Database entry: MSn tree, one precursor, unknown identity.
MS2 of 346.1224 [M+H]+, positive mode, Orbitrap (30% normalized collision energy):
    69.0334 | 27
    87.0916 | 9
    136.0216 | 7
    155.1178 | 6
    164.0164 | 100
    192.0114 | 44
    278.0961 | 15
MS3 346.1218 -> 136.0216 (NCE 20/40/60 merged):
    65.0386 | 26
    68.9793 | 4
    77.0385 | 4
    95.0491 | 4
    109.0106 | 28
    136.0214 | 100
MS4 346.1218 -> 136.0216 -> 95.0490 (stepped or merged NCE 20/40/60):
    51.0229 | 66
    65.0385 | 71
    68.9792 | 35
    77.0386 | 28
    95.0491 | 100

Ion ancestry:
C17H20N3O3S+ -(C10H14N2O3)-> C7H6NS+
1. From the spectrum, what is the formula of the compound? C17H19N3O3S
2. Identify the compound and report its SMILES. O=C(Cn1c(=O)sc2ccccc21)N1CCN(C(=O)C2CC2)CC1
